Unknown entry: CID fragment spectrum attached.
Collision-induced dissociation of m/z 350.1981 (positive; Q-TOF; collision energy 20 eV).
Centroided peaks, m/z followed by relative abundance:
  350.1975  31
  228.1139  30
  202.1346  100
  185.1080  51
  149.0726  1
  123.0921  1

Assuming [M+H]+, subtracting the adduct gives 350.1981 - 1.0073 = 349.1908 Da for the neutral.
Formula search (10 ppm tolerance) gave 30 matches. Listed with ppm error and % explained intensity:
C20H23N5O +1.6 ppm, 100%
C17H24FN5O2 -1.7 ppm, 100%
C18H28N3O2P -3.1 ppm, 100%
Parsimony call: C20H23N5O (+1.6 ppm, RDBE 12) beats C17H24FN5O2, which covers the fragments equally but needs more heteroatom kinds.
Subformula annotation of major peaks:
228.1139 C13H14N3O+, loss of C7H10N2
202.1346 C12H16N3+, loss of C8H8N2O
185.1080 C12H13N2+, loss of C8H11N3O
Here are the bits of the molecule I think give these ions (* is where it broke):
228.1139 *C(=O)NCc1nccn1CCc1ccccc1
202.1346 *NCc1nccn1CCc1ccccc1
185.1080 *Cc1nccn1CCc1ccccc1
Identified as CC(NC(=O)NCc1nccn1CCc1ccccc1)c1ccncc1 (molecular formula C20H23N5O).
